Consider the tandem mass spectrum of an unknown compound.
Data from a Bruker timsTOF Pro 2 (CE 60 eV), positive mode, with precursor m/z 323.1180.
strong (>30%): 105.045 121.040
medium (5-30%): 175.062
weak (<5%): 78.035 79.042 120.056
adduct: [M+H]+
neutral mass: 322.1100
precursor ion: C14H19N4O3S+
fragments: 175.062 C8H7N4O+; 121.040 C6H5N2O+; 105.045 C6H5N2+; 78.035 C5H4N+
formula: C14H18N4O3S
rdbe: 8
groups: sulfonamide, pyridine
smiles: CC(C)C(NS(=O)(=O)C1CC1)c1nc(-c2ccncc2)no1
